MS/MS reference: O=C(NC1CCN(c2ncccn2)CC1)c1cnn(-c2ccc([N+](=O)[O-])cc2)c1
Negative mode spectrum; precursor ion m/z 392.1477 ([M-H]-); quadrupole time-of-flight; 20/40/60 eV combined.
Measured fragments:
x 392.149 | intensity 65 | id C19H18N7O3-; x 365.136 | intensity 18 | id C18H17N6O3-
x 202.027 | intensity 4; x 188.047 | intensity 42 | id C9H6N3O2-
x 161.036 | intensity 39; x 137.036 | intensity 100
x 131.036 | intensity 2; x 107.038 | intensity 3
